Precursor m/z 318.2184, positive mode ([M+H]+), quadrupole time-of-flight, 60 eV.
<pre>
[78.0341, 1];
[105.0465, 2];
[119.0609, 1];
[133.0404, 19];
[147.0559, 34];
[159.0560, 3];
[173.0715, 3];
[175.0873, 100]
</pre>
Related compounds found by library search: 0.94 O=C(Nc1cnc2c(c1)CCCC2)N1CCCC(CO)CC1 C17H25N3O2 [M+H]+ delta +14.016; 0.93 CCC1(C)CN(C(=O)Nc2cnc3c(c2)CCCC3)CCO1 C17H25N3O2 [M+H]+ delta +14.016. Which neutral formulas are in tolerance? C18H27N3O2 (+2.5 ppm), C16H32NO3P (-2.7 ppm), C13H27F4N3O (+6.6 ppm); 12 CHNOPSFCl formulas within 10 ppm. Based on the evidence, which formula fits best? C18H27N3O2. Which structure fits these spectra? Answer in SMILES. CC(C)COC1CCN(C(=O)Nc2cnc3c(c2)CCCC3)C1.
